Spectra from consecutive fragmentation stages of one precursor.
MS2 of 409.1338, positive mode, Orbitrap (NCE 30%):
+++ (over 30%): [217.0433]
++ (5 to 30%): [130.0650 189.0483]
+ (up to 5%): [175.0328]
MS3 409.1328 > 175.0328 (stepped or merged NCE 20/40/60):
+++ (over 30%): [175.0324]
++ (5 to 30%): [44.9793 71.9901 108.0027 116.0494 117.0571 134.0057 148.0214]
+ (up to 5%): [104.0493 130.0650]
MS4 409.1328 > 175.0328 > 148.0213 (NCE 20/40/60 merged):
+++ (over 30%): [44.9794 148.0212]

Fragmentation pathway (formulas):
C21H21N4O3S+ -(C12H14N2O3)-> C9H7N2S+ -(CHN)-> C8H6NS+
Q: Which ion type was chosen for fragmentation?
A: [M+H]+
Q: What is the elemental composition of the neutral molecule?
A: C21H20N4O3S
Q: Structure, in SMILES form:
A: CCOc1ccc(-c2noc(CSc3nccn3-c3ccccc3)n2)cc1OC
